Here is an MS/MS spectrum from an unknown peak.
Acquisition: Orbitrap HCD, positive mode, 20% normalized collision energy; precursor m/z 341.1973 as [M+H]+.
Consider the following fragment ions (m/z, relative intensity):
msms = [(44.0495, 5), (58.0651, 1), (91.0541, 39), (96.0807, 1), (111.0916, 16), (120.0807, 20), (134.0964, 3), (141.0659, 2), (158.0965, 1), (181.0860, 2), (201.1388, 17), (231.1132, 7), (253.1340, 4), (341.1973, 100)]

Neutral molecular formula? C19H24N4O2. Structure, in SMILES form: Cn1c(N2CC3CN(Cc4ccccc4)CC3C2)cc(=O)n(C)c1=O.
